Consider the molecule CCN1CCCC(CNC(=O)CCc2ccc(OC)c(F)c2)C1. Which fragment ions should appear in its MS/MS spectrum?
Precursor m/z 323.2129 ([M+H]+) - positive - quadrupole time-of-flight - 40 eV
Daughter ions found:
Peak m/z     int          annotation
--------------------------------------
72.082       134          C4H10N+
84.081       34           C5H10N+
98.097       177          C6H12N+
112.113      99           C7H14N+
124.113      149          C8H14N+
126.128      656          C8H16N+
139.056      999          C8H8FO+
143.155      128          C8H19N2+
153.072      68           C9H10FO+
323.214      160          C18H28FN2O2+
